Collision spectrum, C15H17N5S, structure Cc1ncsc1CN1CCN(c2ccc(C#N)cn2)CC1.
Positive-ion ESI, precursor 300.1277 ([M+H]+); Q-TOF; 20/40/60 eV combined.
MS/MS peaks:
peak(300.128, 36) C15H18N5S+
peak(201.114, 36) C11H13N4+
peak(172.088, 92) C10H10N3+
peak(146.072, 51) C8H8N3+
peak(112.022, 999) C5H6NS+
peak(103.030, 33) C6H3N2+
peak(100.022, 23) C4H6NS+
peak(85.011, 117)
Collision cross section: 176.9
